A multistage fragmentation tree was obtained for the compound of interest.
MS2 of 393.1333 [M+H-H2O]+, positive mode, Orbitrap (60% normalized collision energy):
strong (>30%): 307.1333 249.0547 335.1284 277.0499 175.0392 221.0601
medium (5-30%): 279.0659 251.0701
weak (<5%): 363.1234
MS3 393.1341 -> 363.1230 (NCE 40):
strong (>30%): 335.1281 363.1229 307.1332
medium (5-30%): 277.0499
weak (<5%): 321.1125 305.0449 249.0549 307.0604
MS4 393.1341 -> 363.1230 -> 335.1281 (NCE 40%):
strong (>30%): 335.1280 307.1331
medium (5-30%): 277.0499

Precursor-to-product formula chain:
C23H21O6+ -(CH2O)-> C22H19O5+ -(CO)-> C21H19O4+
Q: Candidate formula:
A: C23H22O7
Q: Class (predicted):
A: Phenylpropanoids and polyketides > Isoflavonoids > Rotenoids
Q: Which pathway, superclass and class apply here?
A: Shikimates and Phenylpropanoids > Isoflavonoids
Q: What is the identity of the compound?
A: Usararotenoid C
Q: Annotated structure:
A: COc1ccc2c(c1CC=C(C)C)OC1COc3cc4c(cc3C1(O)C2=O)OCO4
